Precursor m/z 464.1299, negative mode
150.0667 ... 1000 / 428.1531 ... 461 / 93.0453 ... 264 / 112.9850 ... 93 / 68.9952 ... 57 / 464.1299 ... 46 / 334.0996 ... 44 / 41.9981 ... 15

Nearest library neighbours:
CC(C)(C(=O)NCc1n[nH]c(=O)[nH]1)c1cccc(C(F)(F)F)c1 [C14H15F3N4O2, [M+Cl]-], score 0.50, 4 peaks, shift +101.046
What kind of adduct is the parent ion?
[M+Cl]-
Molecular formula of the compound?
C24H20FN5O2
Peak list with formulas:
428.1531 C24H19FN5O2-, 334.0996 C19H13FN3O2-, 150.0667 C7H8N3O-, 93.0453 C5H5N2-
Name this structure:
2-[3-(4-fluorophenyl)-1-phenyl-1H-pyrazol-4-yl]-N-{[(pyridin-3-yl)carbamoyl]methyl}acetamide
Report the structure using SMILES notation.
O=C(Cc1cn(-c2ccccc2)nc1-c1ccc(F)cc1)NCC(=O)Nc1cccnc1
Instrument:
Orbitrap ID-X
CE:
merged NCE 15/20/60
